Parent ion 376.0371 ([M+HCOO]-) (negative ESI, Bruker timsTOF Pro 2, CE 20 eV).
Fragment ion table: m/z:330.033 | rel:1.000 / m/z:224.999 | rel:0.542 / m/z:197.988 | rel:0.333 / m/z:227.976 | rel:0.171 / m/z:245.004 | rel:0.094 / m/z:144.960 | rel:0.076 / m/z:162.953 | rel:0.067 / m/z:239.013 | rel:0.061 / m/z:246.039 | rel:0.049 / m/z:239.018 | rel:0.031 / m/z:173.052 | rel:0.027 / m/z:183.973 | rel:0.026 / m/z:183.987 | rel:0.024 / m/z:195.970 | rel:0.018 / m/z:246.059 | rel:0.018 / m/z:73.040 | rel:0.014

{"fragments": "330.033 C12H11Cl2FN5O-; 245.004 C11H3ClFN4-; 224.999 C10H7Cl2N2-; 162.953 C6H2Cl2F-; 144.960 C6H3Cl2-", "neutral_losses": "CH2O2 (formic acid from the adduct) to 330.033", "formula": "C12H12Cl2FN5O", "groups": "urea, benzene ring, aryl fluoride, aryl chloride", "smiles": "CNC(=O)NCc1cn(Cc2cc(Cl)cc(Cl)c2F)nn1"}
